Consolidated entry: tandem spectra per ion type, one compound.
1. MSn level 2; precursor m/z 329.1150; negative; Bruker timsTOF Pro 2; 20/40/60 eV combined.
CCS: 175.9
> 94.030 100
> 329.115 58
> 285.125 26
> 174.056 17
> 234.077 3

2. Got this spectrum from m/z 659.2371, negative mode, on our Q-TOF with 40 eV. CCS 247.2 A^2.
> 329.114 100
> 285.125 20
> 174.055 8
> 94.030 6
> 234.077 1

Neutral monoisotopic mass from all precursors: 330.1223 from 329.1150 as [M-H]-, 330.1222 from 659.2371 as [2M-H]-.
FORMULA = C17H18N2O5
FRAGMENTS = from the [M-H]- precursor, 285.125 C16H17N2O3-; 174.056 C10H8NO2-; 94.030 C5H4NO-
SMILES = O=C(O)C1CCCN(C(=O)c2ccc(Cn3ccccc3=O)o2)C1
